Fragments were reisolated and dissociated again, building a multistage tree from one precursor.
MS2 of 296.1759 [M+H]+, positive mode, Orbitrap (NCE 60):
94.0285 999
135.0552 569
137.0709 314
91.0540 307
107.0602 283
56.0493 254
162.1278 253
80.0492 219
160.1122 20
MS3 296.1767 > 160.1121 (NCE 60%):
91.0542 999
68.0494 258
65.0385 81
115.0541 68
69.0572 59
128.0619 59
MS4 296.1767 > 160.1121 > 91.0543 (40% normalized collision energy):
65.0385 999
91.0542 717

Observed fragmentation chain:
C18H22N3O+ -(C7H8N2O)-> C11H14N+ -(C4H7N)-> C7H7+
FORMULA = C18H21N3O
SMILES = Cc1ncc(C(=O)N2CCC(Cc3ccccc3)C2)c(C)n1
